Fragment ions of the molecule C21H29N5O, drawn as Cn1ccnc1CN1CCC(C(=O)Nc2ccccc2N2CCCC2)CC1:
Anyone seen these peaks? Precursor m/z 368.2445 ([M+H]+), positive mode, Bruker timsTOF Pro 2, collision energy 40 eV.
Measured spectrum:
peakList = {95.0610: (86, "C5H7N2+"), 96.0813: (39, "C6H10N+"), 98.0970: (9, "C6H12N+"), 126.0918: (100, "C7H12NO+"), 159.0919: (10, "C10H11N2+"), 255.1513: (8, "C16H19N2O+"), 257.1763: (14, "C15H21N4+"), 286.1918: (51, "C17H24N3O+")}
CCS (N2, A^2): 193.7
